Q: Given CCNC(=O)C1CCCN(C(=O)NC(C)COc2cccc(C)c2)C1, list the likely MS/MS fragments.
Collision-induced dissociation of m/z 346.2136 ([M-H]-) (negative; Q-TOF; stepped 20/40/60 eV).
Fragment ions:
86.0614,9 [C4H8NO-]|106.0411,5|107.0507,100 [C7H7O-]|155.1196,25 [C8H15N2O-]
